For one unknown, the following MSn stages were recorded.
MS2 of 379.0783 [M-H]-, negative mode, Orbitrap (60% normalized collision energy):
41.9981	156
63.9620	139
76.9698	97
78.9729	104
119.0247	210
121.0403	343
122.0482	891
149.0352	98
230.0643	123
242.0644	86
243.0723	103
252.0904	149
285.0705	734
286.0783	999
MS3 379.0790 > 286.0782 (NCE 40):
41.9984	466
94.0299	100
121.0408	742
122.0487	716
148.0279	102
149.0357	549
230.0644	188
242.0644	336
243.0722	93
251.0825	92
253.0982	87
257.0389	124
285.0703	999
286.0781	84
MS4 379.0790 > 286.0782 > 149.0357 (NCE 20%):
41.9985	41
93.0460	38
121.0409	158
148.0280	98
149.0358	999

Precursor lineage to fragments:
C17H19N2O4S2- -(C2H5O2S)-> C15H14N2O2S-
{"formula": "C17H20N2O4S2", "smiles": "COc1ccc(NC(=O)c2csc3c2CCCC3)cc1NS(C)(=O)=O"}
